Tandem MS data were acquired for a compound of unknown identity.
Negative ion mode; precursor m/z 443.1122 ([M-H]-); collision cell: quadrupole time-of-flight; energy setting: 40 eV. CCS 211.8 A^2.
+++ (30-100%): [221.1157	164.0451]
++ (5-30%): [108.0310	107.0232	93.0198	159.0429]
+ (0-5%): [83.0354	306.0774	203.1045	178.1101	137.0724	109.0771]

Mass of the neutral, [M-H]- basis: 443.1122 + 1.0073 = 444.1195 Da
Formula: C17H19F3N6O3S, +0.7 ppm, RDBE 10 (one of 309 candidates at 10 ppm).
Here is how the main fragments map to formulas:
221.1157 C9H13N6O-, loss of C8H5F3O2S
159.0429 C8H6F3-, loss of C9H12N6O3S
108.0310 C3H2N5-, loss of C14H16F3NO3S
Fragmentation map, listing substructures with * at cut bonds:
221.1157 *NC(CC(C)C)c1nc(-c2nnc[nH]2)no1
159.0429 *Cc1cccc(C(F)(F)F)c1
Verdict: CC(C)CC(NS(=O)(=O)Cc1cccc(C(F)(F)F)c1)c1nc(-c2nnc[nH]2)no1 (formula C17H19F3N6O3S).
